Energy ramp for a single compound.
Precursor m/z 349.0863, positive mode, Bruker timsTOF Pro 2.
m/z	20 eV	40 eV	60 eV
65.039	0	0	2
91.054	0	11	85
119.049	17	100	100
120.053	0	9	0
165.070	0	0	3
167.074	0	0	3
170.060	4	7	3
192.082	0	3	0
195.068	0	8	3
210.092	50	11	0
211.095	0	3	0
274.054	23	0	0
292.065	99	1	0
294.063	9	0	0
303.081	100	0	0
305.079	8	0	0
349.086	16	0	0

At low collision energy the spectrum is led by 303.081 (C15H15N2O3S+); at high energy, 119.049 (C8H7O+) takes over.
adduct: [M+H]+
formula: C16H16N2O5S
smiles: Cc1ccccc1C(=O)Nc1cccc(S(=O)(=O)NCC(=O)O)c1
name: 2-[3-(2-methylbenzamido)benzenesulfonamido]acetic acid
